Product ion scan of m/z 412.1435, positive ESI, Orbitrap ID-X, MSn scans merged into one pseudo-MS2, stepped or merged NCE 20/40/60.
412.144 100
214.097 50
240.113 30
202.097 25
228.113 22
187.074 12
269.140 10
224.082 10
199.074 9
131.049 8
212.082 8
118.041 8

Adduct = [M+H]+
Formula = C20H21N5O3S
Fragments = 269.140 C15H17N4O+, 240.113 C14H14N3O+, 228.113 C13H14N3O+, 224.082 C13H10N3O+, 214.097 C12H12N3O+, 212.082 C12H10N3O+, 202.097 C11H12N3O+, 199.074 C11H9N3O+
Rdbe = 13
Smiles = c1cncc(S(=O)(=O)N2CCN(c3ccc(-c4ccccc4OC)nn3)CC2)c1
